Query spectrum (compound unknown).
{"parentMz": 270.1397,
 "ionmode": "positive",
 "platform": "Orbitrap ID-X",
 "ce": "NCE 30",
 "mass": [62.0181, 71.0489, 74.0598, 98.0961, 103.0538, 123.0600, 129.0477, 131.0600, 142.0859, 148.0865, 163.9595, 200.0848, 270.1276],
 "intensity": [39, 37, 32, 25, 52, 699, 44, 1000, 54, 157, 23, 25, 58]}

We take [M+H]+, so the intact neutral weighs 270.1397 - 1.0073 = 269.1324 Da.
Formula: C16H16FN3, -1.5 ppm, RDBE 10 (one of 7 candidates at 5 ppm).
Explaining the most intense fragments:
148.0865 C8H10N3+, loss of C8H7F
131.0600 C8H7N2+, loss of C8H10FN
123.0600 C8H8F+, loss of C8H9N3
103.0538 C8H7+, loss of C8H10FN3
Assign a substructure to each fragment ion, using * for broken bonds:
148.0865 *NCc1ccc2cn[nH]c2c1
131.0600 *Cc1ccc2cn[nH]c2c1
123.0600 *C(C)c1ccccc1F
103.0538 *c1ccccc1C(*)C
These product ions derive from CC(NCc1ccc2cn[nH]c2c1)c1ccccc1F, molecular formula C16H16FN3.
